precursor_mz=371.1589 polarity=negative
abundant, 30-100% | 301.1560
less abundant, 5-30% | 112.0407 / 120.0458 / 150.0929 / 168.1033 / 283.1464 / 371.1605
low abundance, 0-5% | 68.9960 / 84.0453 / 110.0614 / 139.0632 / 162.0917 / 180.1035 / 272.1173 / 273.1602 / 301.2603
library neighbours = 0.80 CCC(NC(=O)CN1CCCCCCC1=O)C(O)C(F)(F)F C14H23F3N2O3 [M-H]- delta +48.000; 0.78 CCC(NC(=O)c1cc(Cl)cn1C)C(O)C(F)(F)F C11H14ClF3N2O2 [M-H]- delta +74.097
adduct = [M-H]-
candidate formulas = C18H23F3N2O3 (+0.3 ppm), C16H22F6N2O (+6.8 ppm), C21H28N2S2 (-8.6 ppm); 80 CHNOPSFCl formulas within 10 ppm
formula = C18H23F3N2O3
fragments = 301.1560 C17H21N2O3-; 168.1033 C9H14NO2-; 150.0929 C9H12NO-; 120.0458 C7H6NO-; 112.0407 C5H6NO2-
smiles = CCC(NC(=O)C1CCCN(C(=O)c2ccccc2)C1)C(O)C(F)(F)F
instrument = Bruker timsTOF Pro 2
collision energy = 20/40/60 eV combined
ccs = 183.2
